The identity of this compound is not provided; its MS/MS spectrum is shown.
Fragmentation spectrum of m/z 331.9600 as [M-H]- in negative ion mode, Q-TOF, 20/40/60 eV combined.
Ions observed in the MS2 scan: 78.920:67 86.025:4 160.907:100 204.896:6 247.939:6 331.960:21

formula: C11H12BrNO4S
smiles: O=C(O)CC1CN(C(=O)c2sccc2Br)CCO1
